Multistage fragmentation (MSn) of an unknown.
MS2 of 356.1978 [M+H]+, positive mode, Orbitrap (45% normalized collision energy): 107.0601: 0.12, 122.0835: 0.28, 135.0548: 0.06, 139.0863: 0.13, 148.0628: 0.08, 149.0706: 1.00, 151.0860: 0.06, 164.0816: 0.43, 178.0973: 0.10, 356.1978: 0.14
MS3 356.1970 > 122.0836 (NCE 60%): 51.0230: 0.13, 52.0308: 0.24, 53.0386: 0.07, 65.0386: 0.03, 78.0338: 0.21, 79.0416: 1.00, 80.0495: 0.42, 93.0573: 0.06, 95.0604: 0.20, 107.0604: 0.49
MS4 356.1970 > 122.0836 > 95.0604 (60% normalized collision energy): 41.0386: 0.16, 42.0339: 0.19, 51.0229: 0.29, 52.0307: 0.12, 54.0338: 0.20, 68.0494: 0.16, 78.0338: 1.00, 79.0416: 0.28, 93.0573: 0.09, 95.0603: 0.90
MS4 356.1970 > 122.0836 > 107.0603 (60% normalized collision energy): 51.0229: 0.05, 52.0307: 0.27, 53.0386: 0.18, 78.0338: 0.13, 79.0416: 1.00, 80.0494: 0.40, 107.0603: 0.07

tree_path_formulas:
C20H26N3O3+ -(C13H16NO3)-> C7H10N2+ -(C2H3)-> C5H7N2+
C20H26N3O3+ -(C13H16NO3)-> C7H10N2+ -(CH3)-> C6H7N2+
Q: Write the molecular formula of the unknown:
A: C20H25N3O3
Q: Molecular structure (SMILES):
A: COCC1(CNC(=O)c2cnccc2N(C)C)OCCc2ccccc21
